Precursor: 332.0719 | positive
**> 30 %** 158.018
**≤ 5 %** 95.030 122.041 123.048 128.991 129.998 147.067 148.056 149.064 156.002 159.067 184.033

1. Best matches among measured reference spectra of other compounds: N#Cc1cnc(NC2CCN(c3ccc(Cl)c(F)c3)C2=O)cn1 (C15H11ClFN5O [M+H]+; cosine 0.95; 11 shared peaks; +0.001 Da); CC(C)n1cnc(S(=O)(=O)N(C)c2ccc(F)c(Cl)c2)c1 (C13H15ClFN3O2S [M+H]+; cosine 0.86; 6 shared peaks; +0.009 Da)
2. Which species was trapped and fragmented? [M+H]+
3. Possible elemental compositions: C14H18ClNO4S (+0.4 ppm), C12H11F6NO3 (+0.9 ppm), C15H11ClFN5O (+3.0 ppm), C12H14F5NO2S (-5.8 ppm), C15H16F3NS2 (-9.1 ppm); 80 CHNOPSFCl formulas within 10 ppm
4. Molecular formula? C15H11ClFN5O
5. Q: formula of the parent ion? C15H12ClFN5O+
6. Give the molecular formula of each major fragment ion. 158.018 C7H6ClFN+
7. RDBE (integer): 12
8. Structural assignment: N#Cc1cnc(NC2CCN(c3ccc(F)c(Cl)c3)C2=O)cn1
9. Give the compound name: 5-{[1-(3-chloro-4-fluorophenyl)-2-oxopyrrolidin-3-yl]amino}pyrazine-2-carbonitrile
10. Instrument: Bruker timsTOF Pro 2
11. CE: 40 eV
12. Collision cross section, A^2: 181.1
